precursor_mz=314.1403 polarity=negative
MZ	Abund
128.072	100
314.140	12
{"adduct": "[M-H]-", "neutral_mass": "315.1471", "formula": "C18H21NO4", "fragments": "128.072 C6H10NO2-", "smiles": "C1CC(C(=O)O)CN(C(=O)Cc2coc3c(C)c(C)ccc23)C1", "instrument": "Orbitrap ID-X", "collision_energy": "NCE 20/30/60 merged"}
